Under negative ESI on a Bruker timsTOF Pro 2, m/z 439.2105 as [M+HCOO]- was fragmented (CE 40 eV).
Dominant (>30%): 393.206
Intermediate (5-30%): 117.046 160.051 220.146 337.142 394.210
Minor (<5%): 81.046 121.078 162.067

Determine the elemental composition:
C21H26N6O2
Which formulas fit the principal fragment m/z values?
393.206 C21H25N6O2-, 337.142 C17H17N6O2-, 220.146 C12H18N3O-, 160.051 C8H6N3O-, 117.046 C7H5N2-
Structure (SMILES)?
Cn1cc(C2C(CNC(=O)c3ccn4cncc4c3)CC(=O)N2C(C)(C)C)cn1
